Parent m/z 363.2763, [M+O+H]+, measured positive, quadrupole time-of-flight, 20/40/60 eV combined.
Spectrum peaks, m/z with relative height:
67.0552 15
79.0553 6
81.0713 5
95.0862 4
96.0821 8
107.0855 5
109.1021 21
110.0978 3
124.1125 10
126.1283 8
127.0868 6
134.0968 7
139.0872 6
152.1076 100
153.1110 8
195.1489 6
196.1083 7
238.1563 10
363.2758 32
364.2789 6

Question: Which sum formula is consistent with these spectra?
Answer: C20H34N4O
Question: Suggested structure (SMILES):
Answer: CC(C)CCn1ncc(NC(=O)N2CCCC2C2CCC2)c1C(C)C
Question: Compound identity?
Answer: 2-cyclobutyl-N-[1-(3-methylbutyl)-5-(propan-2-yl)-1H-pyrazol-4-yl]pyrrolidine-1-carboxamide
